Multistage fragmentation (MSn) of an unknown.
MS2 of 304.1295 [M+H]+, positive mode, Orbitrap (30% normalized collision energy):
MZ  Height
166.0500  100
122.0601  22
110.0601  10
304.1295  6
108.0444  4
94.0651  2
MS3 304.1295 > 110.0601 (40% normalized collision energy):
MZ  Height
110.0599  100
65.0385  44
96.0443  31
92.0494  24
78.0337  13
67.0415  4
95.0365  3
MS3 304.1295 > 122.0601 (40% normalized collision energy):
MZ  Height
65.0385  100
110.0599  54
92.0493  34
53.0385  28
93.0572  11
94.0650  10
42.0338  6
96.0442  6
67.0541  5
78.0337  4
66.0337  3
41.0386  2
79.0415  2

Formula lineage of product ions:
C15H18N3O4+ -(C9H10N2O3)-> C6H8NO+
C15H18N3O4+ -(C8H10N2O3)-> C7H8NO+
formula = C15H17N3O4
smiles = COc1ccc(C(=O)NCc2cccnc2OC)c(OC)n1
name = 2,6-DIMETHOXY-N-[(2-METHOXYPYRIDIN-3-YL)METHYL]PYRIDINE-3-CARBOXAMIDE
